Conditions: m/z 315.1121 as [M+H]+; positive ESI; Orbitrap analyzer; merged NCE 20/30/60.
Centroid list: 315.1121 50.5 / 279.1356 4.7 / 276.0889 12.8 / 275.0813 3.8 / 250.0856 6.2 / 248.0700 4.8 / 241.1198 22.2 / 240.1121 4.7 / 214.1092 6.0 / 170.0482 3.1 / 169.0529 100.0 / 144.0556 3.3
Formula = C15H15ClN6
Fragments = 276.0889 C12H13ClN6+, 250.0856 C11H13ClN5+, 248.0700 C11H11ClN5+, 241.1198 C12H13N6+, 214.1092 C11H12N5+
Smiles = n1cc(C#N)c(N(C)CC#C)n1-c1nn2c(c1Cl)CCCC2
Name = Pyraclonil
